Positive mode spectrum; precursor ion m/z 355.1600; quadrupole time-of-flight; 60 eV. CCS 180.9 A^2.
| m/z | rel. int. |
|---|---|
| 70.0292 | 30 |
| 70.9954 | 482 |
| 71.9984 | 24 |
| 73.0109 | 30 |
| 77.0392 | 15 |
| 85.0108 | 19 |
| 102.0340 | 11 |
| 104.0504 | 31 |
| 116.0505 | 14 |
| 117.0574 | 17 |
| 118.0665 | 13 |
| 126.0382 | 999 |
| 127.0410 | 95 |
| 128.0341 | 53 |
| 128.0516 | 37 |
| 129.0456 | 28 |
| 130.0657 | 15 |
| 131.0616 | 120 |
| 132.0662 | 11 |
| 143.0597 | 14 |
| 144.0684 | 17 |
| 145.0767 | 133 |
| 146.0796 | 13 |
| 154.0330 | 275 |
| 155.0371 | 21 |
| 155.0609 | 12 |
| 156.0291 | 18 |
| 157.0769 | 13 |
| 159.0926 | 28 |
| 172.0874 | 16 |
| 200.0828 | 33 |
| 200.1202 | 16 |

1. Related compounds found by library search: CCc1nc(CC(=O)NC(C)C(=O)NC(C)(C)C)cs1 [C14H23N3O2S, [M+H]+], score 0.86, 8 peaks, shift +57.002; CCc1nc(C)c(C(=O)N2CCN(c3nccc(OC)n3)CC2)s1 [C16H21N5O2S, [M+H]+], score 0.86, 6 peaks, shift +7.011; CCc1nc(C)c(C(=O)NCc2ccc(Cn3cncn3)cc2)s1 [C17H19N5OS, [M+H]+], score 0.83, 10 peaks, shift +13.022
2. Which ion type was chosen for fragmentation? [M+H]+
3. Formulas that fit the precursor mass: C15H22N4O6 (-3.4 ppm), C19H22N4OS (+3.6 ppm), C14H27ClN2O6 (-8.6 ppm), C11H21F3N8S (-9.8 ppm); 68 CHNOPSFCl formulas within 10 ppm
4. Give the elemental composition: C19H22N4OS
5. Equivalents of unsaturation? 11
6. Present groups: amide; aniline nitrogen; nitrile; benzene ring; thiazole
7. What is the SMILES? CCc1nc(C)c(C(=O)N2CCCN(c3ccccc3C#N)CC2)s1
